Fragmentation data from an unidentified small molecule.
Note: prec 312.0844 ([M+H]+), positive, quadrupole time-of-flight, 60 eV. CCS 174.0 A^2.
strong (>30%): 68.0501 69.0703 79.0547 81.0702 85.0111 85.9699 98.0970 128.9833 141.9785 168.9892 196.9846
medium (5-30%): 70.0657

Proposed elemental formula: C13H17N3O2S2. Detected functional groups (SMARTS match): alcohol; urea; pyrrolidine; thiophene; thiazole. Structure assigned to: 3-(1-hydroxyethyl)-N-{5-methylthieno[2,3-d][1,3]thiazol-2-yl}pyrrolidine-1-carboxamide. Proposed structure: O=C(Nc1nc2sc(C)cc2s1)N1CCC(C(C)O)C1.
